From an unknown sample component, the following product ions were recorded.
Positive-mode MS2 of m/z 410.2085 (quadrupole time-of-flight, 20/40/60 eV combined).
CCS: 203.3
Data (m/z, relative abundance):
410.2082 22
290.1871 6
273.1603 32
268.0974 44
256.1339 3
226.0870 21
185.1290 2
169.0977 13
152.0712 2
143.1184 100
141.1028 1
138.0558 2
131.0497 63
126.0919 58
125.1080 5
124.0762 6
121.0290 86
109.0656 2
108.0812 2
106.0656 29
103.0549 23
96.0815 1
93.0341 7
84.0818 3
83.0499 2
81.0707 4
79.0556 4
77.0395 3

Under [M+H]+, neutral M equals 410.2085 - 1.0073 = 409.2012 Da.
Got 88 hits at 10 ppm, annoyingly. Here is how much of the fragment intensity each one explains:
C16H27N9O2S +0.9 ppm, 88%
C14H29FN7O4P +2.3 ppm, 86%
C23H27N3O4 +2.6 ppm, 97%
On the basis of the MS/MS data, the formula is C23H27N3O4 (+2.6 ppm; 12 rings and double bonds).
Diagnostic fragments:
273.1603 C16H21N2O2+, loss of C7H7NO2
268.0974 C16H14NO3+, loss of C7H14N2O
226.0870 C14H12NO2+, loss of C9H16N2O2
143.1184 C7H15N2O+, loss of C16H13NO3
131.0497 C9H7O+, loss of C14H21N3O3
126.0919 C7H12NO+, loss of C16H16N2O3
121.0290 C7H5O2+, loss of C16H23N3O2
106.0656 C7H8N+, loss of C16H20N2O4
103.0549 C8H7+, loss of C15H21N3O4
Structural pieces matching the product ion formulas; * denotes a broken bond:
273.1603 *C(CC(=O)N1CCCC(CC(N)=O)C1)c1ccccc1
268.0974 *C(=O)CC(NC(=O)c1ccc(O)cc1)c1ccccc1
226.0870 *C(NC(=O)c1ccc(O)cc1)c1ccccc1
143.1184 *N1CCCC(CC(N)=O)C1
Our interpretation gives N-{3-[3-(carbamoylmethyl)piperidin-1-yl]-3-oxo-1-phenylpropyl}-4-hydroxybenzamide (C23H27N3O4): NC(=O)CC1CCCN(C(=O)CC(NC(=O)c2ccc(O)cc2)c2ccccc2)C1
